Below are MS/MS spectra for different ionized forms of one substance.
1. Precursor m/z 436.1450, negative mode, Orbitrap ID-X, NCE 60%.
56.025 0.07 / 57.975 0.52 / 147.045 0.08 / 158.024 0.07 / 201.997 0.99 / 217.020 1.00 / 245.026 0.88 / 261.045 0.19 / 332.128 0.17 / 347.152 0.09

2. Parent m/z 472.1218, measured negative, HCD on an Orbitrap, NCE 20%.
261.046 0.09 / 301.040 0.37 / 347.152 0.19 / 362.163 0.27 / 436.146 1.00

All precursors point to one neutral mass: 437.1523 from 436.1450 as [M-H]-, 437.1524 from 472.1218 as [M+Cl]-.
- Give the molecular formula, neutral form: C22H23N5O3S
- Fragment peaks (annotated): from the [M-H]- precursor, 261.045 C11H9N4O2S-; 147.045 C9H7O2-; 57.975 CNS-
- What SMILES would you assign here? COc1cccc2cc(-c3nnc(SCC(=O)Nc4ccccc4C(C)C)n3N)oc12
